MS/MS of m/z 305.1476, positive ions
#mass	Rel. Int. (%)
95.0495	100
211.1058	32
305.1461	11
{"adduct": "[M+H]+", "formula": "C14H19F3N2O2", "smiles": "Cc1ccc(CN2CCCC(C(=O)NCC(F)(F)F)C2)o1", "instrument": "Bruker timsTOF Pro 2", "collision_energy": "20 eV", "ccs": "165.8"}
